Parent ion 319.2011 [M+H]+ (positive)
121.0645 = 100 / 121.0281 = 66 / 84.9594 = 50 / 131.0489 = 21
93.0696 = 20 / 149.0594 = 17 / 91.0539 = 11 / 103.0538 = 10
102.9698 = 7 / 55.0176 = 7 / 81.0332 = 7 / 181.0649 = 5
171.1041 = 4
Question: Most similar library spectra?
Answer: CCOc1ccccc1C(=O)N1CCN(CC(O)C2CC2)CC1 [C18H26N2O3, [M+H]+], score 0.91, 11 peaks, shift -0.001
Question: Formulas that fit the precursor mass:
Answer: C16H28F2N2S (-1.0 ppm), C13H27ClN6O (+1.1 ppm), C12H27N6O2P (+1.6 ppm), C18H26N2O3 (-1.6 ppm), C18H29ClF2 (+3.9 ppm); 9 CHNOPSFCl formulas within 5 ppm
Question: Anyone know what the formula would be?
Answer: C18H26N2O3
Question: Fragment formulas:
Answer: 149.0594 C9H9O2+, 131.0489 C9H7O+, 121.0281 C7H5O2+, 93.0696 C7H9+, 91.0539 C7H7+
Question: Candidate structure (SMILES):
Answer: CC(C)(C)OC(=O)N1CCC(C(=O)NCc2ccccc2)CC1
Question: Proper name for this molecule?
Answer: N-BENZYL 1-BOC-PIPERIDINE-4-CARBOXAMIDE
Question: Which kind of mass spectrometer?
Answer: Orbitrap ID-X
Question: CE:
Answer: NCE 60
